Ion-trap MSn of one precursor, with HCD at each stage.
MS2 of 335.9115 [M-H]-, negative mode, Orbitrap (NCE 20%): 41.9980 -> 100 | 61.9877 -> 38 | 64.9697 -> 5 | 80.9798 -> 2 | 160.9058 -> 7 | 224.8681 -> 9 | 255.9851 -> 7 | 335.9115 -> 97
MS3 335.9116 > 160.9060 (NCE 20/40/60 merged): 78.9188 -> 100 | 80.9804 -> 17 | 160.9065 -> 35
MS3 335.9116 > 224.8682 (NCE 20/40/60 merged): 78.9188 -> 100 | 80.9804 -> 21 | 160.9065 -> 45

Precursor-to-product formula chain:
C8H7BrN3O3S2- -(C4H5N3O3S)-> C4H2BrS-
C8H7BrN3O3S2- -(C4H5N3O)-> C4H2BrO2S2-
{"formula": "C8H8BrN3O3S2", "smiles": "Cc1noc(CNS(=O)(=O)c2ccc(Br)s2)n1"}
